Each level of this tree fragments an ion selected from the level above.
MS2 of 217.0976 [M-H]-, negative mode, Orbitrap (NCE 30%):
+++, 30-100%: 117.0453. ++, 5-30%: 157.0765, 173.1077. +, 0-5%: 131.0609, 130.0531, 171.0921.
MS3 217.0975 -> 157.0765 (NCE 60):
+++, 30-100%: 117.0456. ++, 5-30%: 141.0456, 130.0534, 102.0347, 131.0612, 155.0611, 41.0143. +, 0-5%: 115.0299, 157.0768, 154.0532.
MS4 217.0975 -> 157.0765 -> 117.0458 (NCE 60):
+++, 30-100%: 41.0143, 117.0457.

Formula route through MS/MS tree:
C12H13N2O2- -(C2H4O2)-> C10H9N2- -(C3H4)-> C7H5N2-
{"formula": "C12H14N2O2", "smiles": "CC(C)C(C(=O)O)n1cnc2ccccc21"}
